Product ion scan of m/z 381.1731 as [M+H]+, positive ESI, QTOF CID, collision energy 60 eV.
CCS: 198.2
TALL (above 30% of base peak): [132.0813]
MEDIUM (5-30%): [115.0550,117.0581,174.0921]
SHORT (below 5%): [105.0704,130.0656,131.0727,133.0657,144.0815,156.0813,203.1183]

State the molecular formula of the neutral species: C21H21FN4O2
Top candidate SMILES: CC(=O)Nc1cccc2c1CCN(Cc1nc(-c3ccc(F)c(C)c3)no1)C2
